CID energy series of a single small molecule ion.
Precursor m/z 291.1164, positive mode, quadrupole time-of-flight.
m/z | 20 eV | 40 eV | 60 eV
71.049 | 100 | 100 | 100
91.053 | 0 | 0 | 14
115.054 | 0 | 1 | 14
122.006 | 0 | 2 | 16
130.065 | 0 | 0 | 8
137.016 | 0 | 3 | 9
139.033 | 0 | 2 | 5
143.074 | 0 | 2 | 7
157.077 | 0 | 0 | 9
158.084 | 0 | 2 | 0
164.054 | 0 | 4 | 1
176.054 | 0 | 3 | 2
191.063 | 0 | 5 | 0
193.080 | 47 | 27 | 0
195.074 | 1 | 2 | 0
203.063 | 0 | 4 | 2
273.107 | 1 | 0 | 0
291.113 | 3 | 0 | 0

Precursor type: [M+H]+. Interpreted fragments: 193.080 C10H13N2S+, 122.006 C6H4NS+, 71.049 C4H7O+. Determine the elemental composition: C15H18N2O2S. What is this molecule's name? N-{3-cyano-4H,5H,6H,7H,8H-cyclohepta[b]thiophen-2-yl}oxolane-2-carboxamide. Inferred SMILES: N#Cc1c(NC(=O)C2CCCO2)sc2c1CCCCC2.
